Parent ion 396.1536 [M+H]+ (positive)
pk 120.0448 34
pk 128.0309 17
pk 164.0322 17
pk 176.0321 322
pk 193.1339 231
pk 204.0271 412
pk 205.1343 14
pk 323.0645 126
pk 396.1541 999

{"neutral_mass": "395.1457", "formula": "C19H20F3N3O3", "smiles": "N(C(=O)COc1cccc(C(F)(F)F)n1)c1ccc(C(=O)N(CC)CC)cc1", "name": "N,N-diethyl-4-(2-{[6-(trifluoromethyl)pyridin-2-yl]oxy}acetamido)benzamide", "instrument": "Bruker timsTOF Pro 2", "collision_energy": "20 eV", "ccs": "194.9"}
